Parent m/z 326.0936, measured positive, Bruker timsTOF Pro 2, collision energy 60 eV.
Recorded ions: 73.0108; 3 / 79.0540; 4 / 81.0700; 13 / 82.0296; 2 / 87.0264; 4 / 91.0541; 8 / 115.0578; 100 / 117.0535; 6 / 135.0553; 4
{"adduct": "[M+Na]+", "neutral_mass": "303.1041", "precursor_ion": "C15H17N3NaO2S+", "fragments": "115.0578 C6H11S+, 91.0541 C7H7+, 81.0700 C6H9+", "formula": "C15H17N3O2S", "rdbe": "9", "groups": "ester; thioether; pyridine; pyrazole", "smiles": "O=C(OCC1CCSCC1)c1cccc(-n2cccn2)n1"}
